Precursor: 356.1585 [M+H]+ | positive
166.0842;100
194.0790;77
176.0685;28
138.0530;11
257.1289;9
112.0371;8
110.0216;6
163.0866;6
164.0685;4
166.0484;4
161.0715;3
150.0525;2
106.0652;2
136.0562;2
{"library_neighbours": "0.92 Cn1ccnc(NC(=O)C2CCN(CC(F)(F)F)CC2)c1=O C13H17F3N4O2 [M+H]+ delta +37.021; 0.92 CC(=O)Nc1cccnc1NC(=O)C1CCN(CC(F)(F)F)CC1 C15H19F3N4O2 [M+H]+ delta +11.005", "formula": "C17H20F3N3O2", "fragments": "257.1289 C15H17N2O2+; 194.0790 C8H11F3NO+; 176.0685 C8H9F3N+; 166.0842 C7H11F3N+; 163.0866 C9H11N2O+; 138.0530 C5H7F3N+; 112.0371 C3H5F3N+; 110.0216 C3H3F3N+", "smiles": "O=C1CCc2ccc(NC(=O)C3CCN(CC(F)(F)F)CC3)cc2N1", "instrument": "Bruker timsTOF Pro 2", "collision_energy": "40 eV", "ccs": "187.5"}
